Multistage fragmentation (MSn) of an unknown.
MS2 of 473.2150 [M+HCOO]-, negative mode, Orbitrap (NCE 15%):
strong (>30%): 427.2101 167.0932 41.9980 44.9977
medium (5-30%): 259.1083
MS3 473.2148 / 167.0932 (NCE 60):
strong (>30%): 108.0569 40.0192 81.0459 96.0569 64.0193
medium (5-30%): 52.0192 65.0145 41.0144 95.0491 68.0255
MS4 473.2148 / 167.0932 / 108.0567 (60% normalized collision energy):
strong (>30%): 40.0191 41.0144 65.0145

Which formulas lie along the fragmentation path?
C22H29N6O6-, minus C15H18N2O5 gives C7H11N4O-, minus C2H5NO gives C5H6N3-
Neutral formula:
C21H28N6O4
Structure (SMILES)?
CNC(=O)Cn1nc(NC(=O)NC(C)c2ccc(OCC(=O)NC3CC3)cc2)cc1C
